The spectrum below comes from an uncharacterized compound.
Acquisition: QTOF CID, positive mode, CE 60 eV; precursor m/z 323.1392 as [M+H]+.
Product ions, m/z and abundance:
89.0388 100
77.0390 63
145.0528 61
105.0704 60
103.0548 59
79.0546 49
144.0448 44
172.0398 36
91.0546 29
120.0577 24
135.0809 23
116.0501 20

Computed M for [M+H]+: 323.1392 - 1.0073 = 322.1319
How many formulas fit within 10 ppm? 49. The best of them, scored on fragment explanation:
C19H18N2O3 +0.6 ppm, 100%
C12H18N8OS -1.6 ppm, 100%
C16H19FN2O4 -3.0 ppm, 100%
C14H19ClN6O +3.2 ppm, 100%
C13H19N6O2P +3.8 ppm, 100%
Candidate C19H18N2O3 preferred (+0.6 ppm, RDBE 12); candidates such as C12H18N8OS achieve the same coverage only with more heteroatom kinds.
Main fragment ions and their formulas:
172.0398 C10H6NO2+, loss of C9H13NO
145.0528 C9H7NO+, loss of C10H12NO2
144.0448 C9H6NO+, loss of C10H13NO2
105.0704 C8H9+, loss of C11H10N2O3
103.0548 C8H7+, loss of C11H12N2O3
91.0546 C7H7+, loss of C12H12N2O3; benzyl/tropylium
89.0388 C7H5+, loss of C12H14N2O3
79.0546 C6H7+, loss of C13H12N2O3
77.0390 C6H5+, loss of C13H14N2O3; phenyl
Structural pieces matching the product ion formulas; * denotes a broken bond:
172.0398 *C(=O)c1c[nH]c(=O)c2ccccc12
145.0528 *c1c[nH]c(=O)c2ccccc12
144.0448 *c1c[nH]c(=O)c2ccccc12
105.0704 *CCc1ccc(*)cc1
Match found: C19H18N2O3 / COc1ccc(CCNC(=O)c2c[nH]c(=O)c3ccccc23)cc1
